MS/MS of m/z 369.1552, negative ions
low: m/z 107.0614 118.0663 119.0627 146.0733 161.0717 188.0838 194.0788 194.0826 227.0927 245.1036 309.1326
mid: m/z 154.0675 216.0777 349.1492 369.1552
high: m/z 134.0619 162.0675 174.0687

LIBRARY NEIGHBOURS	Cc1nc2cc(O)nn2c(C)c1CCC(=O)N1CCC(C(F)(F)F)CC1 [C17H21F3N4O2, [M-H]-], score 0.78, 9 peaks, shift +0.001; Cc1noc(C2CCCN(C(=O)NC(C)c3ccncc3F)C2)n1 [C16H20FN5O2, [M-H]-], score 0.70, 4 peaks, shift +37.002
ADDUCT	[M-H]-
CANDIDATE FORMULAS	C17H21F3N4O2 (+2.2 ppm), C11H24ClFN8O3 (-5.2 ppm), C14H22N6O6 (+6.5 ppm); 79 CHNOPSFCl formulas within 10 ppm
FORMULA	C17H21F3N4O2
FRAGMENTS	349.1492 C17H19F2N4O2-; 216.0777 C11H10N3O2-; 162.0675 C8H8N3O-; 161.0717 C9H9N2O-; 154.0675 C8H9FNO-; 118.0663 C8H8N-
NEUTRAL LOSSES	FH (hydrogen fluoride) to 349.1492
SMILES	Cc1nc2cc(O)nn2c(C)c1CCC(=O)N1CC(C)(CC(F)(F)F)C1
INSTRUMENT	Bruker timsTOF Pro 2
COLLISION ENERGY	40 eV
CCS	181.0
